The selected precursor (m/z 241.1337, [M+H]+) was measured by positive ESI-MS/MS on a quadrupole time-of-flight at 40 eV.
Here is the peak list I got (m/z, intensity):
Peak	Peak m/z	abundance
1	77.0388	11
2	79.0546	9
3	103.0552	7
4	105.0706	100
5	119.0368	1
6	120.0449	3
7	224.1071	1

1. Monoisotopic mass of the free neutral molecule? 240.1263
2. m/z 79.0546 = C6H7+
3. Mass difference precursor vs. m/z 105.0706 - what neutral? C7H8N2O
4. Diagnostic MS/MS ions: 77.0388 = phenyl
5. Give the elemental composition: C15H16N2O
6. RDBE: 9
7. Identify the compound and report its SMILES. Cc1ccccc1CNc1ccc(C(N)=O)cc1
